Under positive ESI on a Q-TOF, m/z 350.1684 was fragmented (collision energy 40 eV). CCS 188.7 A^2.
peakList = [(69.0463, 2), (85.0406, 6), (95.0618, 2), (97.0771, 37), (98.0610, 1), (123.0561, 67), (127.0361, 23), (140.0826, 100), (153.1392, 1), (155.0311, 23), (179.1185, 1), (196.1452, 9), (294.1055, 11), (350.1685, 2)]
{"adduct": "[M+H]+", "formula": "C18H21F2N3O2", "smiles": "CC(C)Cn1ncc(C(=O)NC2COc3cc(F)cc(F)c32)c1CC"}
